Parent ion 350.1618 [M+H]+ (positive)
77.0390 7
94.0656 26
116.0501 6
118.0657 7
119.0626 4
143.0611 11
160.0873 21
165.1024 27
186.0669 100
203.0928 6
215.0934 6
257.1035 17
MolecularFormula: C19H19N5O2
What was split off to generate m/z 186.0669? C9H12N2O
Class-specific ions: 77.0390 = phenyl
Which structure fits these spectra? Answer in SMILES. O=C(CCNC(=O)Nc1ccn(-c2ccccc2)n1)Nc1ccccc1
Instrument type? Bruker timsTOF Pro 2
Collision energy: stepped 20/40/60 eV
Collision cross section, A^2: 191.1
